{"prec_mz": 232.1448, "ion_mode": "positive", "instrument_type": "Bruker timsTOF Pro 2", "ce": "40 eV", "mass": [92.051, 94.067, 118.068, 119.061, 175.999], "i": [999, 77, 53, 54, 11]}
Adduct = [M+H-CH3OH]+
Fragments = 119.061 C7H7N2+; 92.051 C6H6N+
Formula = C14H21N3O2
Smiles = COCC1CCC1NC(=O)N(C)Cc1cccnc1
